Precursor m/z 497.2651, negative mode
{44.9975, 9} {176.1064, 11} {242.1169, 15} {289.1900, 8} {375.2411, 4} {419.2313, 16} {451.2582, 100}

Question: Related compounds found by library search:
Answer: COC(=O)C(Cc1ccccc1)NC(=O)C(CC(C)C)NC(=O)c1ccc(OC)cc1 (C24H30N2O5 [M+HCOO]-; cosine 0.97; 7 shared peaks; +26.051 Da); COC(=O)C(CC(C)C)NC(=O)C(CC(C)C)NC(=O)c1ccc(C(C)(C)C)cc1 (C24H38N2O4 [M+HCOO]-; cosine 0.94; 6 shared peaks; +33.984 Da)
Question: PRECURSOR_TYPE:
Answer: [M+HCOO]-
Question: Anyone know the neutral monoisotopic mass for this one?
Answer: 452.2675
Question: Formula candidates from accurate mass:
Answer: C27H36N2O4 (-1.3 ppm), C28H37FN2S (+1.7 ppm), C20H33F5N6 (-4.0 ppm); 43 CHNOPSFCl formulas within 5 ppm
Question: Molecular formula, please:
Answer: C27H36N2O4
Question: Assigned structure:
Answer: COC(=O)C(Cc1ccccc1)NC(=O)C(CC(C)C)NC(=O)c1ccc(C(C)(C)C)cc1
Question: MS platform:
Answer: Orbitrap ID-X
Question: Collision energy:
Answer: 20% (normalized)
